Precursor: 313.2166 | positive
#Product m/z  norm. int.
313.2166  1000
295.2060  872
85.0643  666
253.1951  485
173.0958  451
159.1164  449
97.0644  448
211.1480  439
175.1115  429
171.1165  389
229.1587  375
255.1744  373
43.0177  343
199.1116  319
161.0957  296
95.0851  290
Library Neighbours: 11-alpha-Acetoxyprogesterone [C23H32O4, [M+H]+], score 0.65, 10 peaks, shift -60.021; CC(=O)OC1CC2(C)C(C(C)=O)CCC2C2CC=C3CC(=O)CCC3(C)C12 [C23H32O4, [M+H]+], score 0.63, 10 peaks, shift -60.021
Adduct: [M+H]+
Candidate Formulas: C13H30ClFN4O (+0.3 ppm), C12H30FN4O2P (+0.9 ppm), C21H28O2 (+1.3 ppm), C16H31F3S (-1.7 ppm), C11H29FN6OS (-4.6 ppm); 9 CHNOPSFCl formulas within 5 ppm
Formula: C21H28O2
Fragments: 295.2060 C21H27O+; 253.1951 C19H25+; 85.0643 C5H9O+
Groups: ketone; steroid-type tetracycle
Smiles: CC(=O)C1CCC2C3C=CC4=CC(=O)CCC4(C)C3CCC12C
Name: Pregna-4,6-diene-3,20-dione
Instrument: Orbitrap ID-X
Collision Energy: NCE 30%
